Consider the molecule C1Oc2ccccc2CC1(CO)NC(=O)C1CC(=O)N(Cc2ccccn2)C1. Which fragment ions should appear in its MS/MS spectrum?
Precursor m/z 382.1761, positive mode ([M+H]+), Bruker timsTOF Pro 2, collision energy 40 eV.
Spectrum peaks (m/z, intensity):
92.050 (42%) / 105.070 (9%) / 107.049 (16%) / 109.076 (9%) / 112.040 (5%) / 121.077 (100%) / 133.066 (66%) / 145.066 (24%)
147.092 (7%) / 163.076 (6%) / 175.087 (12%) / 185.072 (8%) / 202.098 (18%) / 203.082 (64%) / 220.109 (6%) / 221.093 (12%)
256.097 (7%) / 274.110 (2%) / 364.167 (4%) / 382.177 (10%)
CCS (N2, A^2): 186.9
